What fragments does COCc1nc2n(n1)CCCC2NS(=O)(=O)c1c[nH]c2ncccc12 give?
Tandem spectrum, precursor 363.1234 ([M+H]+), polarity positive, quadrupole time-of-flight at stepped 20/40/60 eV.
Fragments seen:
| m/z | rel. int. |
|---|---|
| 363.1239 | 100 |
| 183.1243 | 76 |
| 166.0979 | 67 |
| 331.0976 | 51 |
| 150.0902 | 43 |
| 133.0404 | 33 |
| 151.0977 | 32 |
| 149.0825 | 18 |
| 136.0872 | 15 |
| 134.0715 | 13 |
| 117.0451 | 12 |
| 181.0069 | 11 |
Ion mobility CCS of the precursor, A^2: 183.8
